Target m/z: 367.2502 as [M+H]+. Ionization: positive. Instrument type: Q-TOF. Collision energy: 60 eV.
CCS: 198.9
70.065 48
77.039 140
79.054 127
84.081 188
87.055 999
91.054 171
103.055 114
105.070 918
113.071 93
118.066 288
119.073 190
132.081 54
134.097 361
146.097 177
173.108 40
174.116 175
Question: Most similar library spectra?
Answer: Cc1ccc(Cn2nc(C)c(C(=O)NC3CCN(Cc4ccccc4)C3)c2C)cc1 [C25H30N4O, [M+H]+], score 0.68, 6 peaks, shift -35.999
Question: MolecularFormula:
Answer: C22H30N4O
Question: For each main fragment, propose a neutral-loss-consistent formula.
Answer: 134.097 C9H12N+, 105.070 C8H9+, 87.055 C3H7N2O+
Question: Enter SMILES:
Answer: Cc1cccc(N2CCN(CCNC(=O)NC(C)c3ccccc3)CC2)c1
